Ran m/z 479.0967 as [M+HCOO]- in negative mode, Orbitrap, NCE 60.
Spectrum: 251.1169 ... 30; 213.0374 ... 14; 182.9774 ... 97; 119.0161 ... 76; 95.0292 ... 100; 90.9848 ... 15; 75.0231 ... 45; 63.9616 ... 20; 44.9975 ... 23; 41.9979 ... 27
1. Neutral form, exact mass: 434.0982
2. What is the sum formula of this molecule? C17H23FN2O6S2
3. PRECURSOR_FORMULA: C18H24FN2O8S2-
4. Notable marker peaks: 41.9979 = cyanate
5. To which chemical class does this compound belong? Benzoic acids and derivatives
6. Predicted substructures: amide; sulfone; tertiary amine; benzene ring; morpholine; aryl fluoride
7. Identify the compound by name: 5-[(1,1-dioxidotetrahydro-3-thienyl)sulfonyl]-2-fluoro-N-[2-(4-morpholinyl)ethyl]benzamide
8. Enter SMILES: O=C(NCCN1CCOCC1)c1cc(S(=O)(=O)C2CCS(=O)(=O)C2)ccc1F
